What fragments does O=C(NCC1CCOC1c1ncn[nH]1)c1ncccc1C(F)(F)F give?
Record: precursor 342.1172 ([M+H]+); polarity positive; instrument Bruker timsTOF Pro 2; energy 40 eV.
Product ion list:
peak_mz = { 122.072, 124.087, 134.072, 140.082, 146.022, 152.082, 174.016, 203.043 };
relInt = { 84, 15, 25, 25, 92, 38, 100, 27 };
annotation = ["C6H8N3+", "C6H10N3+", "C7H8N3+", "C6H10N3O+", "C6H3F3N+", "C7H10N3O+", "C7H3F3NO+", "C8H6F3N2O+"]
